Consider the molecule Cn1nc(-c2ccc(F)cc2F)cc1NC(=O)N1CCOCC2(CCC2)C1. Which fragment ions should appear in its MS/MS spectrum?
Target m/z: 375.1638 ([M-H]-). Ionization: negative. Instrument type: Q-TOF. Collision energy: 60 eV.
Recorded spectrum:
strong: [83.051, 110.098, 193.046]
medium: [84.045, 206.053, 208.069, 208.076, 219.024, 234.050]
weak: [92.052, 94.042, 112.076, 136.022]
CCS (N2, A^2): 194.1
